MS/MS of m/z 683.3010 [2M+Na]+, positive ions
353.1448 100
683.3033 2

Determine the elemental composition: C16H21F3N2O2. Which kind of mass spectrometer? Bruker timsTOF Pro 2. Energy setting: 20 eV. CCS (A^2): 255.0.
